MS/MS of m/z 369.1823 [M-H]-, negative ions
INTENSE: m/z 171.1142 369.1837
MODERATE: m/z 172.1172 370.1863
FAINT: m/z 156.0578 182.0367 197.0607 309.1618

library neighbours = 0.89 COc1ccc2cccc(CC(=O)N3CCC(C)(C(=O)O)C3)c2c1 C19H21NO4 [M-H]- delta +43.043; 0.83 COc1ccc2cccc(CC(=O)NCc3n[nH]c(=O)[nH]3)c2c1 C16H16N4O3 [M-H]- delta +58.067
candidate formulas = C21H26N2O4 (+0.9 ppm), C16H29F3N2O2S (-1.6 ppm), C11H24F6N6O (-5.4 ppm), C14H26ClF3N6 (+9.8 ppm); 61 CHNOPSFCl formulas within 10 ppm
formula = C21H26N2O4
precursor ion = C21H25N2O4-
fragments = 309.1618 C19H21N2O2-, 197.0607 C13H9O2-, 171.1142 C8H15N2O2-, 156.0578 C11H8O-
groups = carboxylic acid, amide, methoxy, tertiary amine, benzene ring, piperidine
smiles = COc1ccc2cccc(CC(=O)N3CCC(N(C)CC(=O)O)CC3)c2c1
instrument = Bruker timsTOF Pro 2
collision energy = stepped 20/40/60 eV
ccs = 188.4
